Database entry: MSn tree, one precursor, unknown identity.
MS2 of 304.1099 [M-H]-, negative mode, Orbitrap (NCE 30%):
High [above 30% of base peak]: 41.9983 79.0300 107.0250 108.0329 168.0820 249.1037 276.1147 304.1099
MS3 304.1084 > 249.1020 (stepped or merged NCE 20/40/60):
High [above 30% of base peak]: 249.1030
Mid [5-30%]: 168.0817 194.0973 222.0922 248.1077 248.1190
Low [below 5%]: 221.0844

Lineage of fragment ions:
C18H14N3O2- -(C2HNO)-> C16H13N2O-
1. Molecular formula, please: C18H15N3O2
2. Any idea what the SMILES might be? O=C(NN=Cc1ccoc1)c1cc(C2CC2)nc2ccccc12
3. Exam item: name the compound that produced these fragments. 2-cyclopropyl-N'-(3-furylmethylene)quinoline-4-carbohydrazide
